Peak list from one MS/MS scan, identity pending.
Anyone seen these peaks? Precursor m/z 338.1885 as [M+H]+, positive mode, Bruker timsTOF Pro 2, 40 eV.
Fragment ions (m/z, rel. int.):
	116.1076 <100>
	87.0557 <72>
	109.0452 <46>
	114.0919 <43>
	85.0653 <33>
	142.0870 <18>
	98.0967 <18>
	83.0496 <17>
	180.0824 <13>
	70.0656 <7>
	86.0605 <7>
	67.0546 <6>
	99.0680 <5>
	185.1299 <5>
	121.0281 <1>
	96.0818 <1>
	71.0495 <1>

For [M+H]+ the neutral molecule weighs 338.1885 - 1.0073 = 337.1812.
Taking C17H24FN3O3 from the 31 candidates at 10 ppm (+3.1 ppm error, RDBE 7).
Reading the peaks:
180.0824 C10H11FNO+, loss of C7H14N2O2
142.0870 C7H12NO2+, loss of C10H13FN2O
116.1076 C6H14NO+, loss of C11H11FN2O2
114.0919 C6H12NO+, loss of C11H13FN2O2
109.0452 C7H6F+, loss of C10H19N3O3; fluorobenzyl
98.0967 C6H12N+, loss of C11H13FN2O3
87.0557 C3H7N2O+, loss of C14H18FNO2
85.0653 C5H9O+, loss of C12H16FN3O2
83.0496 C5H7O+, loss of C12H18FN3O2
Substructures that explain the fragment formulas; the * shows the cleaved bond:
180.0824 *CCNC(=O)Cc1ccc(F)cc1
142.0870 *C(=O)N(C)CC1CCCO1
116.1076 *N(C)CC1CCCO1
114.0919 *N(C)CC1CCCO1
Pretty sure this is CN(CC1CCCO1)C(=O)NCCNC(=O)Cc1ccc(F)cc1 - formula checks out as C17H24FN3O3.
